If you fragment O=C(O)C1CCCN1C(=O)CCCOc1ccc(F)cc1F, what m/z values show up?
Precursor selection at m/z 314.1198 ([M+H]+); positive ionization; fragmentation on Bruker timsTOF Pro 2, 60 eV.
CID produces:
# 30-100%
70.0669 [C4H8N+] / 101.0207 [C5H3F2+] / 113.0205 [C6H3F2+] / 115.0363 [C6H5F2+] / 129.0154 [C6H3F2O+] / 143.0312 [C7H5F2O+]
# 5-30%
95.0302 / 109.0457 / 114.0281 [C6H4F2+] / 114.0554 [C5H8NO2+] / 116.0711 [C5H10NO2+] / 127.0367 [C7H5F2+]
CCS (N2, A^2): 168.9
